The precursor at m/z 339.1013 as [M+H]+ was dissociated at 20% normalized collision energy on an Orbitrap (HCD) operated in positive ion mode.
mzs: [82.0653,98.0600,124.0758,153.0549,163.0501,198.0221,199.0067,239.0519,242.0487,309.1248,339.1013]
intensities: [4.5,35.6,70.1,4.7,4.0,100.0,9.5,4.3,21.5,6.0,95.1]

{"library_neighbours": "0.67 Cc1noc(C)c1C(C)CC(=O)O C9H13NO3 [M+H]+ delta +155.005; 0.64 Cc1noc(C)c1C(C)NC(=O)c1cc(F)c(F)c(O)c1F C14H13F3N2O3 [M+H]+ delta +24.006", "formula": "C15H18N2O5S", "fragments": "198.0221 C8H8NO3S+, 124.0758 C7H10NO+, 98.0600 C5H8NO+", "groups": "carboxylic acid; sulfonamide; benzene ring", "smiles": "Cc1cc(C(=O)O)ccc1S(=O)(=O)NC(C)c1c(C)noc1C"}
